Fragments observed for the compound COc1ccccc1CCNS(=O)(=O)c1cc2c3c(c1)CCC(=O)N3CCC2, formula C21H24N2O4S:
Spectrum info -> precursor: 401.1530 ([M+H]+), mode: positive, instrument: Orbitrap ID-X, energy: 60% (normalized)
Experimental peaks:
strong (>30%): 105.069 135.080 144.080 186.091 202.086
medium (5-30%): 79.054 103.054 120.057 158.096 174.091 187.098 204.102
